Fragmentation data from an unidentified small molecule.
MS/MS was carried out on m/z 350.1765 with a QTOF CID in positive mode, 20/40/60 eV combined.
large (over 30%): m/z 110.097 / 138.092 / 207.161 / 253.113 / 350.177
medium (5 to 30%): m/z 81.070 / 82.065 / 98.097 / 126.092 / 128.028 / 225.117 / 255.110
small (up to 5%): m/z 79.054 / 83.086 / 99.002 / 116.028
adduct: [M+H]+
formula: C15H23N7OS
groups: amide; tertiary amine; piperidine
name: 2-{2-[(3,5-dimethyl-1H-1,2,4-triazol-1-yl)methyl]piperidin-1-yl}-N-(5-methyl-1,3,4-thiadiazol-2-yl)acetamide
smiles: Cc1nc(C)n(CC2CCCCN2CC(=O)Nc2nnc(C)s2)n1
